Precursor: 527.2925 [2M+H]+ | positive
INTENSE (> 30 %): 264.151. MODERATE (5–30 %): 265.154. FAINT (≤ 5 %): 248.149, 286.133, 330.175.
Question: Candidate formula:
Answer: C14H18FN3O
Question: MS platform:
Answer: Bruker timsTOF Pro 2
Question: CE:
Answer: 20 eV
Question: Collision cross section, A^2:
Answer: 236.2
